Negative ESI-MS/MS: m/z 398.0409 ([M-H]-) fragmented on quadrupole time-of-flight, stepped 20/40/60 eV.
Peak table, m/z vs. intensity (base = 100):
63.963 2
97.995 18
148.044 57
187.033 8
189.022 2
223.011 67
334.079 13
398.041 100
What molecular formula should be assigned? C16H18ClN3O3S2
Propose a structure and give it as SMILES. CC1CN(C(=O)Nc2ncc(Cc3ccccc3Cl)s2)CCS1(=O)=O
Chemical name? N-{5-[(2-chlorophenyl)methyl]-1,3-thiazol-2-yl}-2-methyl-1,1-dioxo-1lambda6-thiomorpholine-4-carboxamide
